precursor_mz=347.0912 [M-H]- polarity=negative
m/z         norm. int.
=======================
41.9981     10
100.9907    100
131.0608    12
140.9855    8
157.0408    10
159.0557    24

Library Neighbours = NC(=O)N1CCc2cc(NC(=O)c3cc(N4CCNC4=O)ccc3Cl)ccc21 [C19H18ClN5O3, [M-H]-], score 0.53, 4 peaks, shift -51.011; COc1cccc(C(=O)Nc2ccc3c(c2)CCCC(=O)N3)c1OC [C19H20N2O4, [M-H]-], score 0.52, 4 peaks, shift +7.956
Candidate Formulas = C16H25ClO2S2 (+0.1 ppm), C12H22ClFO8 (-0.7 ppm), C16H17ClN4O3 (-1.3 ppm); 53 CHNOPSFCl formulas within 5 ppm
Formula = C16H17ClN4O3
Smiles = COCC(=O)N1CCc2cc(NC(=O)Cn3cc(Cl)cn3)ccc21
Instrument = Orbitrap ID-X
Collision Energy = NCE 60%
